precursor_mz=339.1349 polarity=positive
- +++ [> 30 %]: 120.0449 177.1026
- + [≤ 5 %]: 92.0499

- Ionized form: [M+H]+
- Molecular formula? C19H18N2O4
- Major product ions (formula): 177.1026 C10H13N2O+, 120.0449 C7H6NO+
- Deduced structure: O=C(Nc1ccc(C(=O)NCCCO)cc1)c1coc2ccccc12
- MS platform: Bruker timsTOF Pro 2
- CE: 20 eV
- Collision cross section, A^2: 184.6
